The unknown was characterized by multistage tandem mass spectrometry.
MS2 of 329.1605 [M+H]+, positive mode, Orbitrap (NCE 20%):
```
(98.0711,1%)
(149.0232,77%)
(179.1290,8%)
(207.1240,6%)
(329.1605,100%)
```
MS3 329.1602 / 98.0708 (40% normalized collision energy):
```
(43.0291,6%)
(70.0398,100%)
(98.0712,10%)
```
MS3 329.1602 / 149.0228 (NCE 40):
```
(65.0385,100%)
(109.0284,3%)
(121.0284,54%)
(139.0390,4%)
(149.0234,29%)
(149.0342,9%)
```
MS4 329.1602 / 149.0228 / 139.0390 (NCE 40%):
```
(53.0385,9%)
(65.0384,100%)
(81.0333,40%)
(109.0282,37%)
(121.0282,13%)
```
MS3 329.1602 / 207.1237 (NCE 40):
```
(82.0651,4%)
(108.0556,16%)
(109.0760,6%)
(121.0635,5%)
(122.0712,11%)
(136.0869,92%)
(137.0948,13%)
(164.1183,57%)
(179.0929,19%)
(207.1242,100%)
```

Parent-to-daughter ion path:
C17H21N4O3+, minus C13H13NO3 gives C4H8N3+
C17H21N4O3+, minus C9H16N4 gives C8H5O3+
C17H21N4O3+, minus C7H6O2 gives C10H15N4O+
Give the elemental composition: C17H20N4O3. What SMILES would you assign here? CCn1cnnc1C1CCN(C(=O)c2ccc3c(c2)OCO3)CC1.
